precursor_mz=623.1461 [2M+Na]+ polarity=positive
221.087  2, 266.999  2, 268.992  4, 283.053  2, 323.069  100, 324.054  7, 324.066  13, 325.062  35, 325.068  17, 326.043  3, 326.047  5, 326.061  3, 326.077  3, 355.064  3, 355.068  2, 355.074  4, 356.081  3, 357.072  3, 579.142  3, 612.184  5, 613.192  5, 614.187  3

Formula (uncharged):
C15H13ClN4O
Which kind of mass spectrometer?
Bruker timsTOF Pro 2
CE:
20/40/60 eV combined
CCS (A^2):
229.8
